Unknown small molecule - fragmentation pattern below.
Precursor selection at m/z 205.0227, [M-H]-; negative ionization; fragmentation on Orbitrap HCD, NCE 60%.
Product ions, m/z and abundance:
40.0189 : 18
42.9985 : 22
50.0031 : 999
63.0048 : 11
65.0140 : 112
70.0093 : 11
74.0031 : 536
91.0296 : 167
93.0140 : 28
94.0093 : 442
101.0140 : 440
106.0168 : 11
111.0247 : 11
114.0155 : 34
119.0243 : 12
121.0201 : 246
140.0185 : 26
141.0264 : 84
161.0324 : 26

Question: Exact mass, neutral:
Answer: 206.0303
Question: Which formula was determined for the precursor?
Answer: C7H4F3N2O2-
Question: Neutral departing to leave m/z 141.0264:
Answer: CHFO2
Question: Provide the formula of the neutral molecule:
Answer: C7H5F3N2O2
Question: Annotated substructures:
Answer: carboxylic acid, aniline nitrogen, pyridine, trifluoromethyl
Question: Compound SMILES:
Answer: Nc1ccc(C(F)(F)F)nc1C(=O)O
